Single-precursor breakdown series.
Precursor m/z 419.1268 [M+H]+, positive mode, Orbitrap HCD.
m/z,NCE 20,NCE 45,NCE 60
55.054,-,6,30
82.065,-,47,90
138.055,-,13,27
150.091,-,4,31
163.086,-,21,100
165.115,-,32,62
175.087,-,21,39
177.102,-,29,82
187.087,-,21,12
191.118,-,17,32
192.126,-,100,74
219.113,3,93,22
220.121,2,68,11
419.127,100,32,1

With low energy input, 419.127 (C20H23N2O6S+) is the prominent product ion; with high energy input, 163.086 (C9H11N2O+) is.
For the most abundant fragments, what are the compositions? 220.121 C12H16N2O2+; 219.113 C12H15N2O2+; 192.126 C11H16N2O+; 191.118 C11H15N2O+; 187.087 C11H11N2O+; 177.102 C10H13N2O+; 175.087 C10H11N2O+; 165.115 C10H15NO+. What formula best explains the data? C20H22N2O6S. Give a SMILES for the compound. COc1cc(NS(=O)(=O)c2ccc3c(c2)OCCO3)ccc1N1CCCCC1=O.
